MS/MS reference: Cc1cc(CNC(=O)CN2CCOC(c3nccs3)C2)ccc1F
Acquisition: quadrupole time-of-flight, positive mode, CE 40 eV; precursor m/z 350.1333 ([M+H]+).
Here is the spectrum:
BEGIN PEAKS
pic 84.045 intensité 6 <C4H6NO+>
pic 98.060 intensité 11 <C5H8NO+>
pic 112.022 intensité 41 <C5H6NS+>
pic 123.061 intensité 100 <C8H8F+>
pic 153.048 intensité 4 <C7H9N2S+>
pic 155.064 intensité 7 <C7H11N2S+>
pic 183.059 intensité 40 <C8H11N2OS+>
pic 251.119 intensité 19 <C13H16FN2O2+>
END PEAKS
